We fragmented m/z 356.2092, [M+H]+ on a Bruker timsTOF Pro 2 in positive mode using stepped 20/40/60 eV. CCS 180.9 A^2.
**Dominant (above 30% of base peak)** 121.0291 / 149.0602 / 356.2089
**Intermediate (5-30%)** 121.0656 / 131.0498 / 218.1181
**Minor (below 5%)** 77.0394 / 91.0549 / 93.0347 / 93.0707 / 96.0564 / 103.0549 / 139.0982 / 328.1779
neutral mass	355.2008
formula	C19H25N5O2
smiles	c1(C(=O)N2CCC(N(C)Cc3nccc(N)n3)C2)ccccc1OCC
